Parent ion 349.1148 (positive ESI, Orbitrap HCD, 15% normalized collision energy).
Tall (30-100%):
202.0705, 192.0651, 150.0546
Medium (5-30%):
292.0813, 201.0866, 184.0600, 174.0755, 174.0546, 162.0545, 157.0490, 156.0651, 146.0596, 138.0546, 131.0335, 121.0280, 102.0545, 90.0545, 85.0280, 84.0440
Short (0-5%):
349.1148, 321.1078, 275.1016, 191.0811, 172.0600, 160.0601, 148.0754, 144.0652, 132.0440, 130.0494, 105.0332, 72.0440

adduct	[M+H]+
formula	C15H16N4O6
smiles	C(CC(=O)NC(CCC(=O)O)C(=O)O)n1nnc2ccccc2c1=O
